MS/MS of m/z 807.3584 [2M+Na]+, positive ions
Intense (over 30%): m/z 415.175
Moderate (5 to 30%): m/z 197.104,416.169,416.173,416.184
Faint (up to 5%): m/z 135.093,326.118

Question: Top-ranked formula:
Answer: C22H24N4O3
Question: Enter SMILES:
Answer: CCN(Cc1ccc2[nH]ccc2c1)C(=O)NC(C)c1ccc2c(c1)NC(=O)CO2
Question: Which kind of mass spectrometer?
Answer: Bruker timsTOF Pro 2
Question: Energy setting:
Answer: 60 eV
Question: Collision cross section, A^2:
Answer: 223.2
